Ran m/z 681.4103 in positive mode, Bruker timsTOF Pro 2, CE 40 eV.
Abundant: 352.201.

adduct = [2M+Na]+
formula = C19H27N3O2
fragments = 352.201 C19H27N3NaO2+
